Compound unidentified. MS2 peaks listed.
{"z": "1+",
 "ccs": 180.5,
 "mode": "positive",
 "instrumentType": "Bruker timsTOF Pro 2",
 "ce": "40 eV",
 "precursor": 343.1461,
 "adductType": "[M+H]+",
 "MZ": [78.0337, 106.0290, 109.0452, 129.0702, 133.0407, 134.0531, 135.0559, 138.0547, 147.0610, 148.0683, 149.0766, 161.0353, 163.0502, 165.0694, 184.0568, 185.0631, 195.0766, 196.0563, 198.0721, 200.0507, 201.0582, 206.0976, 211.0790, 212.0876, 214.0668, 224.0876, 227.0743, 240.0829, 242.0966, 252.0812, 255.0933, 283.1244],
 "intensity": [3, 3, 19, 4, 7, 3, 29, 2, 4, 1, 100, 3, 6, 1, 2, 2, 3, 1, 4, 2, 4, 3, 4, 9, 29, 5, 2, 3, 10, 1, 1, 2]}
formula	C19H19FN2O3
smiles	COC(=O)c1cc(C(=O)N(C)C(c2ccc(F)cc2)C2CC2)ccn1
